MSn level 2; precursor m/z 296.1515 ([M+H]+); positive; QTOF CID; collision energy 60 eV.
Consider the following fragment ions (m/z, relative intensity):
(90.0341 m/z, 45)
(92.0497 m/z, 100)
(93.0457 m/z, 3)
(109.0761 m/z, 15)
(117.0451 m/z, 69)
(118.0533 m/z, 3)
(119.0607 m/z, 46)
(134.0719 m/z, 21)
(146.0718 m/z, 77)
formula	C16H17N5O
smiles	Cc1ccc(C#N)c(NCCC(=O)NCc2ccccn2)n1
